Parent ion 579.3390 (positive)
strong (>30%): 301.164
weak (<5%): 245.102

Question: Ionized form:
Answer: [2M+Na]+
Question: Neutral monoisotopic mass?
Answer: 278.1743
Question: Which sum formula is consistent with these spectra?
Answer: C14H22N4O2
Question: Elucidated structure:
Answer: CC(NC(=O)c1cc(C2CC2)nn1C(C)(C)C)C(N)=O
Question: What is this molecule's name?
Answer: 2-[(1-tert-butyl-3-cyclopropyl-1H-pyrazol-5-yl)formamido]propanamide
Question: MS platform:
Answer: Bruker timsTOF Pro 2
Question: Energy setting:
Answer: stepped 20/40/60 eV
Question: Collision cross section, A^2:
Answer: 255.7
